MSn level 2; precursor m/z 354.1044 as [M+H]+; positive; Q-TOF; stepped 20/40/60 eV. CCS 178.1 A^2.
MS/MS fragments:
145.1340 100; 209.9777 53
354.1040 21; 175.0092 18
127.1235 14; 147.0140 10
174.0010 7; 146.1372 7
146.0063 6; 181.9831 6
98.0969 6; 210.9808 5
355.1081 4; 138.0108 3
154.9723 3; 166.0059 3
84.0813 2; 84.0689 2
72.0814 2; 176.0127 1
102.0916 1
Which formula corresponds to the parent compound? C16H20ClN3O2S. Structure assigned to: (2S)-1-{4-[4-(5-chlorothiophen-2-yl)-1H-pyrrole-3-carbonyl]piperazin-1-yl}propan-2-ol. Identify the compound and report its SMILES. CC(O)CN1CCN(C(=O)c2c[nH]cc2-c2ccc(Cl)s2)CC1.
